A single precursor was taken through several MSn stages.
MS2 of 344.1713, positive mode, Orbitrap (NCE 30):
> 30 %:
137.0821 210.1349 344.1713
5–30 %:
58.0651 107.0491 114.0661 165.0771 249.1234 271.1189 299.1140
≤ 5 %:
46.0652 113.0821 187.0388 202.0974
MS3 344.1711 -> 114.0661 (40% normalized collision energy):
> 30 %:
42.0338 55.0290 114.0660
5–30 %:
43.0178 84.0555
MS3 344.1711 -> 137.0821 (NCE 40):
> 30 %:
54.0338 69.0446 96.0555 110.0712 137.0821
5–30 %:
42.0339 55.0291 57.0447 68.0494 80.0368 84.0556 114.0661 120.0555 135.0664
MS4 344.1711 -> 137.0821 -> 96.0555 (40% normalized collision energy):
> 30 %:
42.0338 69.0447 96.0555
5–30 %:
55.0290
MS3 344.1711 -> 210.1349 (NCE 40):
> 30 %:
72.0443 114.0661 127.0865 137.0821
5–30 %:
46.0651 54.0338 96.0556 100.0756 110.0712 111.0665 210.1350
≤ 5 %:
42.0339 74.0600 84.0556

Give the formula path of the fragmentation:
C17H22N5O3+ -(C11H13NO3)-> C6H9N4+ -(C2H3N)-> C4H6N3+
C17H22N5O3+ -(C8H6O2)-> C9H16N5O+
Name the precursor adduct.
[M+H]+
Which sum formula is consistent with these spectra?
C17H21N5O3
Top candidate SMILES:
Cc1nnc2n1CC(C(=O)N(C)C)N(C(=O)Cc1cccc(O)c1)C2
